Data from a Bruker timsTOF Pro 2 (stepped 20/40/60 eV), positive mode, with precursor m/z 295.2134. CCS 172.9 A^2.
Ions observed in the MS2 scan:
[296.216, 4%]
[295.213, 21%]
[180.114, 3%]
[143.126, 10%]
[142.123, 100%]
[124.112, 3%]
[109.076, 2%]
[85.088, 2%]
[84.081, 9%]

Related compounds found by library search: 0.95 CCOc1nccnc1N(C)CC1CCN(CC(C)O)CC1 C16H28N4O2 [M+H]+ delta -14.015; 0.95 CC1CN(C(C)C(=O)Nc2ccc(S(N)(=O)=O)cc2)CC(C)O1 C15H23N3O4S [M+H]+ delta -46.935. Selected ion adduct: [M+H]+. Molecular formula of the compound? C15H26N4O2. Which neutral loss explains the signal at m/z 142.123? C7H11N3O. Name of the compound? 2-(2,6-dimethylmorpholin-4-yl)-N-(1,3,5-trimethyl-1H-pyrazol-4-yl)propanamide. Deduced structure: Cc1nn(C)c(C)c1NC(=O)C(C)N1CC(C)OC(C)C1.
